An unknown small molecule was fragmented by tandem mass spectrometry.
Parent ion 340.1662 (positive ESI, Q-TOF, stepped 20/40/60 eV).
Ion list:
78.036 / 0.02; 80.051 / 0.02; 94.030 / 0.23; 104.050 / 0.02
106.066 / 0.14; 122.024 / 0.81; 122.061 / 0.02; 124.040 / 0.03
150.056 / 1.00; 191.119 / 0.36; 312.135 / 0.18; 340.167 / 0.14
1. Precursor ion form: [M+H]+
2. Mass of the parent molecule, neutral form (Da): 339.1583
3. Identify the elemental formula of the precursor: C19H22N3O3+
4. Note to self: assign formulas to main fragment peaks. 312.135 C17H18N3O3+, 191.119 C11H15N2O+, 150.056 C8H8NO2+, 124.040 C6H6NO2+, 122.024 C6H4NO2+, 106.066 C7H8N+, 94.030 C5H4NO+
5. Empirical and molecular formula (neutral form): C19H21N3O3
6. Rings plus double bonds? 11
7. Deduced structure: CCOc1ncccc1C(=O)N(C)C1CCN(c2ccccc2)C1=O
8. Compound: 2-ethoxy-N-methyl-N-(2-oxo-1-phenylpyrrolidin-3-yl)pyridine-3-carboxamide
